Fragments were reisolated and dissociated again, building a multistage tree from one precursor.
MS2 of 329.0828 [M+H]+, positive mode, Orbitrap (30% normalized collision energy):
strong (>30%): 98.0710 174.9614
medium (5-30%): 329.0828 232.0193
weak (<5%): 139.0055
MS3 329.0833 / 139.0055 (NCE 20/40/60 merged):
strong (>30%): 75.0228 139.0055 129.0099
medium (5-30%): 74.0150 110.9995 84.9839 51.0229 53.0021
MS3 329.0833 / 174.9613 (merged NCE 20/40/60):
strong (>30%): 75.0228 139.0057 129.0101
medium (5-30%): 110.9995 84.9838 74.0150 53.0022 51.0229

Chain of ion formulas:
C13H18ClN4O2S+, minus C7H14N4 gives C6H4ClO2S+
formula: C13H17ClN4O2S
name: 4-Chloro-N-[2-(3,5-dimethyl-[1,2,4]triazol-1-yl)-propyl]-benzenesulfonamide
smiles: Cc1nc(C)n(C(C)CNS(=O)(=O)c2ccc(Cl)cc2)n1
